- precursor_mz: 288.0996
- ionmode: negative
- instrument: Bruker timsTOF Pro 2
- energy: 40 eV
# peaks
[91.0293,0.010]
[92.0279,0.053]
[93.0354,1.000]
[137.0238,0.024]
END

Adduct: [M-H]-
Neutral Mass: 289.1063
Formula: C14H15N3O4
Precursor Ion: C14H14N3O4-
Fragments: 93.0354 C6H5O-
Smiles: C(=O)(NCCOc1ccc(C(=O)O)cc1)c1cnn(C)c1
